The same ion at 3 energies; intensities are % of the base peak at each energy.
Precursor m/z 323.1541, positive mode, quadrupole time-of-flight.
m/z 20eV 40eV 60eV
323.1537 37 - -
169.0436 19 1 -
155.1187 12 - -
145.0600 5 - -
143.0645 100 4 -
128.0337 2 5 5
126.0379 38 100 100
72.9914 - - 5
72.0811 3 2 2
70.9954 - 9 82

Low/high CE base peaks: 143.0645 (C6H11N2S+) / 126.0379 (C6H8NS+).
Question: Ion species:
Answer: [M+H]+
Question: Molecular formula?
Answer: C15H22N4O2S
Question: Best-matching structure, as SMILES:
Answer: CCc1nc(CNC(=O)NCC2CC(=O)N(C3CC3)C2)cs1
Question: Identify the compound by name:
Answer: 1-[(1-cyclopropyl-5-oxopyrrolidin-3-yl)methyl]-3-[(2-ethyl-1,3-thiazol-4-yl)methyl]urea
